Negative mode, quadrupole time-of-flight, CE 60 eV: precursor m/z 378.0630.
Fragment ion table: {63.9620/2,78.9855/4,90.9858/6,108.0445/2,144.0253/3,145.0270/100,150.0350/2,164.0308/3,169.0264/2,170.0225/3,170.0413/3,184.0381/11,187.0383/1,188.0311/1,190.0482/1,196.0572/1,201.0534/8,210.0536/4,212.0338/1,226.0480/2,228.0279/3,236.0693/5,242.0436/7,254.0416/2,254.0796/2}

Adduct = [M-H]-
Formula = C15H16F3NO5S
Smiles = C(F)(F)(F)c1ccc(C(=O)NC2(C(=O)OC)CCS(=O)(=O)CC2)cc1
